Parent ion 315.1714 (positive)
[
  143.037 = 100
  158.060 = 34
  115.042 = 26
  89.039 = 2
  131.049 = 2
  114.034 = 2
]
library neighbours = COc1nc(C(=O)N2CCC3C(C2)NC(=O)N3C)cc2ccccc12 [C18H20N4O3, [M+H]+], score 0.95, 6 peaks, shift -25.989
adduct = [M+H]+
formula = C18H22N2O3
fragments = 158.060 C10H8NO+; 143.037 C9H5NO+; 115.042 C8H5N+
smiles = COc1nc(C(=O)NCC2CCCCC2O)cc2ccccc12
instrument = Bruker timsTOF Pro 2
collision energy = 60 eV
